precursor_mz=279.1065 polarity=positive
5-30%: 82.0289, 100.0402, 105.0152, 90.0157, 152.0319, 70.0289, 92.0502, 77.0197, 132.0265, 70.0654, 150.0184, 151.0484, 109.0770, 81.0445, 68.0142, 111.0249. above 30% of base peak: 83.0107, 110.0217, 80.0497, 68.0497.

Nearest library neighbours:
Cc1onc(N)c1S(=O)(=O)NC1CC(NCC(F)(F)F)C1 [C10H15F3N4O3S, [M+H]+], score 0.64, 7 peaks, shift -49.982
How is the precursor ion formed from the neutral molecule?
[M+H]+
Mass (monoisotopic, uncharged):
278.0991
Which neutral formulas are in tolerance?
C10H13F3N4O2 (+0.6 ppm), C12H17ClF2N2O (-1.9 ppm), C16H11FN4 (+8.8 ppm); 26 CHNOPSFCl formulas within 10 ppm
What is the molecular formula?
C10H13F3N4O2
Which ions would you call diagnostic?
70.0654 = pyrrolinium (proline/pyrrolidine immonium)
SMILES:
COC1CCN(C(=O)c2cn(CC(F)(F)F)nn2)C1
Instrument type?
Bruker timsTOF Pro 2
CE:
60 eV
CCS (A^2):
155.3
